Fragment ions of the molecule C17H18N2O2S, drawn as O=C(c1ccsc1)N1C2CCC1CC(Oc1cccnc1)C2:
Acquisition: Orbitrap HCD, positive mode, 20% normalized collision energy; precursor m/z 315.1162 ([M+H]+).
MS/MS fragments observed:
#m/e  Relative
96.044  52
110.990  11
220.079  100
315.117  22
